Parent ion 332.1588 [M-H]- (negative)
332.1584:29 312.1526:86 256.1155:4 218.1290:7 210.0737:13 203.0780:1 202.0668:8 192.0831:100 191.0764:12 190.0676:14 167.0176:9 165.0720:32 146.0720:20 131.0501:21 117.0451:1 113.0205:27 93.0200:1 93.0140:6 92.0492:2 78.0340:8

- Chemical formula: C18H21F2N3O
- Annotated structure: CC(C)C(NC(=O)N(C)Cc1ccncc1)c1ccc(F)cc1F
- Instrument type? Bruker timsTOF Pro 2
- Energy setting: 20 eV
- Collision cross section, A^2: 179.0
